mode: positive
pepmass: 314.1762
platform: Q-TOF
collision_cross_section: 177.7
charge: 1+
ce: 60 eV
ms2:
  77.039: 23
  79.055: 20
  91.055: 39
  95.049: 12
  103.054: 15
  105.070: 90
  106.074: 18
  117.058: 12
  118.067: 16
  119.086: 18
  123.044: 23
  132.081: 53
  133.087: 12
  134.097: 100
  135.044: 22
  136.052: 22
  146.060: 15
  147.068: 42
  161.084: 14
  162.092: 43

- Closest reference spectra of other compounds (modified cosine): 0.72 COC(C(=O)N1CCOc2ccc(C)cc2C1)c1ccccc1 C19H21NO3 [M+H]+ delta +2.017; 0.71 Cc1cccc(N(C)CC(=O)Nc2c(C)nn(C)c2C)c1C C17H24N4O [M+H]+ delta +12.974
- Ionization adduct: [M+H]+
- What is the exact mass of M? 313.1678
- Which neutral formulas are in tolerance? C13H29Cl2N3O (+0.5 ppm), C19H23NO3 (+3.6 ppm), C11H28ClN5OS (-4.4 ppm), C12H20FN7O2 (+8.5 ppm); 24 CHNOPSFCl formulas within 10 ppm
- Neutral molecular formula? C19H23NO3
- Main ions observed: 162.092 C10H12NO+, 147.068 C9H9NO+, 134.097 C9H12N+, 132.081 C9H10N+, 123.044 C7H7O2+, 105.070 C8H9+, 91.055 C7H7+, 77.039 C6H5+
- What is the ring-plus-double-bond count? 9
- Functional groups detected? amide, methoxy, benzene ring
- Structure, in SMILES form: COc1cc(C)ccc1OCC(=O)N(C)c1ccc(C)cc1C
